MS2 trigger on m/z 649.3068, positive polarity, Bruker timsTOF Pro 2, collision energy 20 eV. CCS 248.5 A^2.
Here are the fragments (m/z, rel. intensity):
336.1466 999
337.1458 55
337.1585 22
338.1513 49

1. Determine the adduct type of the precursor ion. [2M+Na]+
2. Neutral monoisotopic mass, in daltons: 313.1590
3. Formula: C18H20FN3O
